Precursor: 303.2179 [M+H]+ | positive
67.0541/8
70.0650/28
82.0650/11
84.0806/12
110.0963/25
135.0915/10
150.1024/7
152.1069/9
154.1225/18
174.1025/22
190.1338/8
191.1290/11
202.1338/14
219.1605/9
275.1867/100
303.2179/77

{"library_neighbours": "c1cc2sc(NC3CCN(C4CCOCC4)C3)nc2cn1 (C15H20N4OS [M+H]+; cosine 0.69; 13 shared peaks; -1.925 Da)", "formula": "C17H26N4O", "fragments": "275.1867 C15H23N4O+, 202.1338 C12H16N3+, 191.1290 C10H15N4+, 174.1025 C10H12N3+, 154.1225 C9H16NO+, 110.0963 C7H12N+, 84.0806 C5H10N+, 70.0650 C4H8N+", "diagnostic_ions": "70.0650 = pyrrolinium (proline/pyrrolidine immonium)", "name": "6-cyclobutyl-N-[1-(oxan-4-yl)pyrrolidin-3-yl]pyrimidin-4-amine", "smiles": "c1nc(NC2CCN(C3CCOCC3)C2)cc(C2CCC2)n1", "instrument": "Orbitrap ID-X", "collision_energy": "NCE 45"}
